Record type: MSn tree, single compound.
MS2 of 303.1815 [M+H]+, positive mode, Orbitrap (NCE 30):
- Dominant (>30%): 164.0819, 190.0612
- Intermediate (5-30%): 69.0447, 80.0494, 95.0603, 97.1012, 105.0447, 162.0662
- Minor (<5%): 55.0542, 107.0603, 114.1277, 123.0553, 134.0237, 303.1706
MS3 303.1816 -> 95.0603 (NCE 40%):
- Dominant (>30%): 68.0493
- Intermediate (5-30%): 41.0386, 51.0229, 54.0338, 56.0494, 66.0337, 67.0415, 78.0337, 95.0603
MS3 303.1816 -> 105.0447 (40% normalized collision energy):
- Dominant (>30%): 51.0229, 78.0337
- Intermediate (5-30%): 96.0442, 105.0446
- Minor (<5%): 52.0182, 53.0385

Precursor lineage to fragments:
C16H23N4O2+ -(C11H16N2O2)-> C5H7N2+
C16H23N4O2+ -(C10H18N2O2)-> C6H5N2+
Anyone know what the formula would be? C16H22N4O2
Annotated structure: Cc1nc(Cn2cccc2C(=O)NC2CCCCCC2)no1
